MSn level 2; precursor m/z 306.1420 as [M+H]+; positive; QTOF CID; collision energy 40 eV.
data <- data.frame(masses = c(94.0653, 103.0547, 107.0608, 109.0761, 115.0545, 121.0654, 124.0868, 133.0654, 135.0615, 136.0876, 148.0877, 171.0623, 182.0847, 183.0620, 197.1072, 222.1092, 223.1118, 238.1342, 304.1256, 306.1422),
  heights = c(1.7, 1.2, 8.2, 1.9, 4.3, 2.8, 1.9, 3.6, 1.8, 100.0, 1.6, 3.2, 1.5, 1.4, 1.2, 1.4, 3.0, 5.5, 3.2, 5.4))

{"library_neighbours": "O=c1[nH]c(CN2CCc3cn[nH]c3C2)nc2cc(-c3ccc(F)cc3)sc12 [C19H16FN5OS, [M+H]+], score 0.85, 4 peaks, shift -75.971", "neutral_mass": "305.1340", "candidate_formulas": "C13H18F3N3O2 (-1.3 ppm), C16H17F2N3O (+2.5 ppm), C16H20FN3S (-4.8 ppm), C9H14F3N9 (+7.5 ppm), C15H19N3O4 (-9.3 ppm); 25 CHNOPSFCl formulas within 10 ppm", "formula": "C16H17F2N3O", "smiles": "Cc1cc(C)nc(N2CCc3ccc(OC(F)F)cc3C2)n1"}
